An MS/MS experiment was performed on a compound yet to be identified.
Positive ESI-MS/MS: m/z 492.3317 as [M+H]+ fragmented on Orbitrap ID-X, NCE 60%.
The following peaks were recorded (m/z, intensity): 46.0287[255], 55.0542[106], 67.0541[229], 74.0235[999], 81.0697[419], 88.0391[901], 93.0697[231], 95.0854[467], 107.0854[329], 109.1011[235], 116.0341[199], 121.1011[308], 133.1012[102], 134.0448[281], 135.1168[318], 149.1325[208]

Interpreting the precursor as [M+H]+ gives M = 492.3317 - 1.0073, i.e. 491.3244 Da.
Of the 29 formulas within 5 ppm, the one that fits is C28H45NO6 (-0.5 ppm, RDBE 7).
Sub-formulas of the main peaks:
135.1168 C10H15+, loss of C18H31NO6
134.0448 C4H8NO4+, loss of C24H38O2
121.1011 C9H13+, loss of C19H33NO6
107.0854 C8H11+, loss of C20H35NO6
95.0854 C7H11+, loss of C21H35NO6
88.0391 C3H6NO2+, loss of C25H40O4
81.0697 C6H9+, loss of C22H37NO6
74.0235 C2H4NO2+, loss of C26H42O4
46.0287 CH4NO+, loss of C27H42O5
Taken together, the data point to alpha-2,3-sialyltransferase-IN-1 (C28H45NO6; CC(CCC(=O)O)C1CCC2C3CCC4CC(OC(=O)C(N)CC(=O)O)CCC4(C)C3CCC12C).
